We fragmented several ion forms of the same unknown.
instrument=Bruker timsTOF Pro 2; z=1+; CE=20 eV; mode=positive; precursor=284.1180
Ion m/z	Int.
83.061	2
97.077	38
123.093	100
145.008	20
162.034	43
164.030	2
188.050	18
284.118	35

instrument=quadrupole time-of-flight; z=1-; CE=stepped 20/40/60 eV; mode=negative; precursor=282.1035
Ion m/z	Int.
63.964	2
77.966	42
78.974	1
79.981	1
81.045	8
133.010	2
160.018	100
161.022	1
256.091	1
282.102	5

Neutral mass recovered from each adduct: 283.1107 from 284.1180 as [M+H]+, 283.1108 from 282.1035 as [M-H]-.
FORMULA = C11H17N5O2S
FRAGMENTS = from the [M-H]- precursor, 160.018 C4H6N3O2S-, 81.045 C4H5N2-, 77.966 NO2S-
SMILES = Cc1c(C(C)NS(=O)(=O)c2cnn(C)c2)cnn1C
NAME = N-[1-(1,5-dimethyl-1H-pyrazol-4-yl)ethyl]-1-methyl-1H-pyrazole-4-sulfonamide
